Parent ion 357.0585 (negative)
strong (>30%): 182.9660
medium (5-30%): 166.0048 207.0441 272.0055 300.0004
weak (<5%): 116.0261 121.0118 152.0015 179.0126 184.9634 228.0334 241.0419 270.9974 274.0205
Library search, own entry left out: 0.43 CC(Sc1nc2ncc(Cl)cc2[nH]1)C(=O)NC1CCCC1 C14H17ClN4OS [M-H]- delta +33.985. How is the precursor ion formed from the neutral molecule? [M-H]-. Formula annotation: C17H15ClN4OS. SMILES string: O=C(NC1CC1)C(Sc1nc2ncc(Cl)cc2[nH]1)c1ccccc1. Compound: 2-({6-chloro-1H-imidazo[4,5-b]pyridin-2-yl}sulfanyl)-N-cyclopropyl-2-phenylacetamide. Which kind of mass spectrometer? Bruker timsTOF Pro 2. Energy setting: 40 eV. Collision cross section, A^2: 184.0.
